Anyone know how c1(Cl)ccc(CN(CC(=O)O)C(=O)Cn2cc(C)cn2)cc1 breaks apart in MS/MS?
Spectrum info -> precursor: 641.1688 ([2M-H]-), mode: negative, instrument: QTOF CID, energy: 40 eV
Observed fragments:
81.0445   17 <C4H5N2-> / 180.0230   100 <C9H7ClNO-> / 276.0908   51 <C14H15ClN3O-> / 320.0801   81 <C15H15ClN3O3->
CCS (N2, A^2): 249.1
